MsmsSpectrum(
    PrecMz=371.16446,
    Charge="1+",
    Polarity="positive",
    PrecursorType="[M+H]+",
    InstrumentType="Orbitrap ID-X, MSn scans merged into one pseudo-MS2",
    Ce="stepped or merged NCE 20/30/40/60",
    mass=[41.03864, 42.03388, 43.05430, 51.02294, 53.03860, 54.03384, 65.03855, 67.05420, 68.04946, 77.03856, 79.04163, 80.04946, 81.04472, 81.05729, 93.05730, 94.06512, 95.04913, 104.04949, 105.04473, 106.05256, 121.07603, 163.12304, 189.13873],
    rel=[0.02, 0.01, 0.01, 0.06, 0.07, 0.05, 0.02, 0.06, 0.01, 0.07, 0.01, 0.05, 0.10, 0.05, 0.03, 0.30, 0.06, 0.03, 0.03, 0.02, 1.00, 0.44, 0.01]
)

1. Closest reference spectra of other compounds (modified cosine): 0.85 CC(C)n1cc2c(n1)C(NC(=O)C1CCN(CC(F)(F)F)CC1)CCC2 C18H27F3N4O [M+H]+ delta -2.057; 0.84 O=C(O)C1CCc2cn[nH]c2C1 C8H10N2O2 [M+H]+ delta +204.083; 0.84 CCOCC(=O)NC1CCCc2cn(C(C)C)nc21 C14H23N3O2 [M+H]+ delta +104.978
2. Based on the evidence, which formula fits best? C20H23ClN4O
3. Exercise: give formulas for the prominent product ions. 163.12304 C10H15N2+, 121.07603 C7H9N2+, 94.06512 C6H8N+
4. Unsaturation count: 11
5. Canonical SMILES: CC(C)n1cc2c(n1)C(NC(=O)Cc1c[nH]c3cccc(Cl)c13)CCC2
